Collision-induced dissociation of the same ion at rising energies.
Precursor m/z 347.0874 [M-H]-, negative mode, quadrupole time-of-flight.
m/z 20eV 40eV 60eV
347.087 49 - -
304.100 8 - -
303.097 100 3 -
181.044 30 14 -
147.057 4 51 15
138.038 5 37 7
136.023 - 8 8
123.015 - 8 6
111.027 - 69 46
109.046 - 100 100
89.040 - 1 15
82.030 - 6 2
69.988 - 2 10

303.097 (C16H16FN2OS-) dominates at low energy and 109.046 (C7H6F-) at high energy.
Q: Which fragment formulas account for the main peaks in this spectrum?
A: 303.097 C16H16FN2OS-; 181.044 C8H9N2OS-; 138.038 C7H8NS-; 109.046 C7H6F-; 89.040 C7H5-
Q: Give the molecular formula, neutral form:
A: C17H17FN2O3S
Q: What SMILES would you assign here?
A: O=C(O)C1CCC(=O)N(CCc2cccc(F)c2)C1c1cscn1
Q: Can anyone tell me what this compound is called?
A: 1-[2-(3-fluorophenyl)ethyl]-6-oxo-2-(1,3-thiazol-4-yl)piperidine-3-carboxylic acid
